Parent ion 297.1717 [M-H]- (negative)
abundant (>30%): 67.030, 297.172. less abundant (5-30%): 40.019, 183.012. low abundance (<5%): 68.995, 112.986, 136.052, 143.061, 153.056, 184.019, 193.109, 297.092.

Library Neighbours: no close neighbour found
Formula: C17H22N4O
Fragments: 67.030 C3H3N2-; 40.019 C2H2N-
Groups: amide; tertiary amine; benzene ring; piperidine; pyrazole
Smiles: O=C(NC1CCN(CCc2ccccc2)CC1)c1ccn[nH]1
Instrument: Orbitrap ID-X
Collision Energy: stepped or merged NCE 20/45/60
